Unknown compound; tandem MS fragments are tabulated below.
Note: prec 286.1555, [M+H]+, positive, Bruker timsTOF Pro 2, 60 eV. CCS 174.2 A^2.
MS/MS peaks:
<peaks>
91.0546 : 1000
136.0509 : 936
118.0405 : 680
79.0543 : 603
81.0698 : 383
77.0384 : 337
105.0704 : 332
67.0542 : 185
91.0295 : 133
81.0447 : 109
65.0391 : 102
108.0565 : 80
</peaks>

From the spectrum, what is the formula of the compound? C16H19N3O2. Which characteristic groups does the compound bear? pyridine. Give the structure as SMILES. O=c1[nH]cccc1-c1noc(C2CC2C2CCCCC2)n1. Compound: 3-[5-(2-cyclohexylcyclopropyl)-1,2,4-oxadiazol-3-yl]-1,2-dihydropyridin-2-one.
